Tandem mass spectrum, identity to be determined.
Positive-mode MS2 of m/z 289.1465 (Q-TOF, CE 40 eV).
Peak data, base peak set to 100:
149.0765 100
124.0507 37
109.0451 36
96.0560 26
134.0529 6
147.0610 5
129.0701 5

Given [M+H]+, one obtains M = 289.1465 - 1.0073 = 288.1392 Da.
Accurate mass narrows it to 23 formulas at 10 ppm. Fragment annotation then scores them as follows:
C12H18F2N4O2 -1.9 ppm, 95%
C15H17FN4O +2.0 ppm, 100%
C13H22FN2O2P -3.7 ppm, 66%
C8H14F2N10 +7.4 ppm, 83%
C12H21FN4OS -9.7 ppm, 95%
C15H17FN4O explains the most fragment signal, so it is taken as the formula (+2.0 ppm, 9 rings plus double bonds).
Fragment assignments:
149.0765 C10H10F+, loss of C5H8N4O
147.0610 C10H8F+, loss of C5H10N4O
134.0529 C9H7F+, loss of C6H11N4O
129.0701 C10H9+, loss of C5H9FN4O
124.0507 C5H6N3O+, loss of C10H12FN
109.0451 C7H6F+, loss of C8H12N4O; fluorobenzyl
96.0560 C4H6N3+, loss of C11H12FNO
Proposed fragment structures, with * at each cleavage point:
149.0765 *C1CCCc2ccc(F)cc21
147.0610 *C1CCCc2ccc(F)cc21
134.0529 *CCCc1ccc(F)cc1*
129.0701 *c1ccc2c(c1)C(*)CCC2
The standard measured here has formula C15H17FN4O and structure C1CCC(NC(=O)CCc2nnc[nH]2)c2cc(F)ccc21.
